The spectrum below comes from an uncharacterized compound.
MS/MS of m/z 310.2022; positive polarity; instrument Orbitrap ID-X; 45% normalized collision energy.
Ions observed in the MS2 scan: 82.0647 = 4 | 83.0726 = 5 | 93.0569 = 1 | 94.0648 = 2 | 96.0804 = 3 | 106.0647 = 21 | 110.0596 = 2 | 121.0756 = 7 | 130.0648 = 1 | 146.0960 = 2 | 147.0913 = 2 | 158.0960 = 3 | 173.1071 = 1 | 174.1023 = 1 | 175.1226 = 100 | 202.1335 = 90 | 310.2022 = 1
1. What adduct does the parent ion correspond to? [M+H]+
2. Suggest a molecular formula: C18H23N5
3. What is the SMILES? c1ccc(CN2CCCC(Nc3ncnc4c3CCC4)C2)nc1
4. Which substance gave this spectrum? N-{5H,6H,7H-CYCLOPENTA[D]PYRIMIDIN-4-YL}-1-[(PYRIDIN-2-YL)METHYL]PIPERIDIN-3-AMINE
